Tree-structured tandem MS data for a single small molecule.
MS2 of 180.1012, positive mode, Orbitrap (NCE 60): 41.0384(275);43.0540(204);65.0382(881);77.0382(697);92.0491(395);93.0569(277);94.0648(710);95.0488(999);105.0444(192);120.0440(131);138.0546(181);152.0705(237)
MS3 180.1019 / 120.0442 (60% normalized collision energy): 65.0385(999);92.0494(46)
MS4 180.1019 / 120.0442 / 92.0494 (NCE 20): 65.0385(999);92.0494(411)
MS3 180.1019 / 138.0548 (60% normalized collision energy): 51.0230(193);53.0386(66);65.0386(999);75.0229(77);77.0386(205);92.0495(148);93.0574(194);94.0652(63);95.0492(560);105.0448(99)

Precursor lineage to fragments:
C10H14NO2+, minus C3H8O gives C7H6NO+, minus CO gives C6H6N+
C10H14NO2+, minus C3H6 gives C7H8NO2+
1. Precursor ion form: [M+H]+
2. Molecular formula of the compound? C10H13NO2
3. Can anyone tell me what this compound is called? 3-[(propan-2-yl)amino]benzoic acid
4. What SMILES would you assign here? CC(C)Nc1cccc(C(=O)O)c1
